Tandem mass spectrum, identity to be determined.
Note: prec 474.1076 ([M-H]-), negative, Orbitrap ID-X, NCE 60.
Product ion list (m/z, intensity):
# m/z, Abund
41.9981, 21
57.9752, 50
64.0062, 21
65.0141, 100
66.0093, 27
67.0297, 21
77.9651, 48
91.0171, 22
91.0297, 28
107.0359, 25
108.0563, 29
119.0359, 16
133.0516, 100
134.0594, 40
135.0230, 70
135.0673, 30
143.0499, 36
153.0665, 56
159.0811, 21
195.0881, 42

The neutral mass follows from [M-H]- as 474.1076 + 1.0073 = 475.1149 Da.
Elemental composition C18H23F2N5O4S2 (-2.3 ppm, RDBE 9), picked from 182 formulas within 5 ppm.
Candidate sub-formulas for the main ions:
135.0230 C3H7N2O2S-, loss of C15H15F2N3O2S
77.9651 NO2S-, loss of C18H22F2N4O2S
57.9752 CNS-, loss of C17H22F2N4O4S
Ontology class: Aryl thioethers
We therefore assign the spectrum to CC(Nc1cc(NS(=O)(=O)N2CCC2)nc(SCc2cccc(F)c2F)n1)C(O)CO, a compound of formula C18H23F2N5O4S2.
